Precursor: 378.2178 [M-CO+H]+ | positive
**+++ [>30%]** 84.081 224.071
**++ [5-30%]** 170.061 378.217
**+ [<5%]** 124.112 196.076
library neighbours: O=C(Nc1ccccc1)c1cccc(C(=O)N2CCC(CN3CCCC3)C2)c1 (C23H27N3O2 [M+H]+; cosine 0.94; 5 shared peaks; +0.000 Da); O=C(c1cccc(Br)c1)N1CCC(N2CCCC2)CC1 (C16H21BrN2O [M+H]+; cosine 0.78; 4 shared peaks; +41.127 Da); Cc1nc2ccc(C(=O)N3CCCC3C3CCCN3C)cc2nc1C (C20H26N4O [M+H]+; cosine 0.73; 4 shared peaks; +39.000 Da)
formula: C24H27N3O3
smiles: c1cccc(NC(=O)C2CCN(C3CC(=O)N(c4c(C)cccc4C)C3=O)CC2)c1
instrument: Bruker timsTOF Pro 2
collision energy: 40 eV
ccs: 193.7
